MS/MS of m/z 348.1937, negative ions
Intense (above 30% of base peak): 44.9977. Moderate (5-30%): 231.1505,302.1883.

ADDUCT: [M+HCOO]-
NEUTRAL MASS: 303.1947
CANDIDATE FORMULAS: C17H25N3O2 (+2.7 ppm), C15H30NO3P (-2.7 ppm), C16H30ClNO2 (-3.3 ppm); 5 CHNOPSFCl formulas within 5 ppm
FORMULA: C17H25N3O2
GROUPS: amide, urea, benzene ring
SMILES: NC(=O)CCN(Cc1ccccc1)C(=O)NC1CCCCC1
INSTRUMENT: Orbitrap ID-X
COLLISION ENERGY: NCE 15
